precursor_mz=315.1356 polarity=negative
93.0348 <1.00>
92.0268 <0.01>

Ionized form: [M-H]-
So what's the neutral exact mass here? 316.1423
Which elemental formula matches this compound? C17H20N2O4
Which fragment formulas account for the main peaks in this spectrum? 93.0348 C6H5O-
Inferred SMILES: Cc1cc(C2CCCN2CCOc2cccc(C(=O)O)c2)on1
Instrument: Bruker timsTOF Pro 2
Collision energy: 60 eV
Collision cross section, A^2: 176.7
